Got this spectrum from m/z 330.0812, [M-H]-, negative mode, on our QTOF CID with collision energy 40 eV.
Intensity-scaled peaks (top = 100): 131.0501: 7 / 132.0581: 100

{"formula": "C17H17NO4S", "groups": "carboxylic acid, lactam, methoxy, benzene ring, thiophene", "smiles": "COc1ccc(C2C(C(=O)O)CC(=O)N2Cc2ccsc2)cc1"}
